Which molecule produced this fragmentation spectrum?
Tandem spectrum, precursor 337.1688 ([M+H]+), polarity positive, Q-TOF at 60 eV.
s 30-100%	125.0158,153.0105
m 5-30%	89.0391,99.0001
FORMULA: C18H25ClN2O2
NAME: 3-[1-(2-chloro-4-methylbenzoyl)piperidin-3-yl]-2,2-dimethylpropanamide
SMILES: Cc1ccc(C(=O)N2CCCC(CC(C)(C)C(N)=O)C2)c(Cl)c1
